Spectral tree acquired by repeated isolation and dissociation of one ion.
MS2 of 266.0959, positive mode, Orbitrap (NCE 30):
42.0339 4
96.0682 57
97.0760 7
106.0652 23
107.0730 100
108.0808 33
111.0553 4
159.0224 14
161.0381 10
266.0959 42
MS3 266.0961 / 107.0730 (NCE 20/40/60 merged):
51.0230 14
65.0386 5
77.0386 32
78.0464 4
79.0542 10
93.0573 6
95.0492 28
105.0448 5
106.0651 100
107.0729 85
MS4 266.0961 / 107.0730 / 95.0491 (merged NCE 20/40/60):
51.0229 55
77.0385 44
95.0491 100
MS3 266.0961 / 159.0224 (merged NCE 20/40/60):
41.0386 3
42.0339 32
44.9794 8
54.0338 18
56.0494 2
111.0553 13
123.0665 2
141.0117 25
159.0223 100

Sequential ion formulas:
C12H16N3O2S+, minus C5H7N2O2S gives C7H9N+
C12H16N3O2S+, minus C7H9N gives C5H7N2O2S+
1. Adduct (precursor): [M+H]+
2. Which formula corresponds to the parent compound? C12H15N3O2S
3. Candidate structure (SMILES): c1cccc(N(C)S(=O)(=O)c2c(C)n[nH]c2C)c1
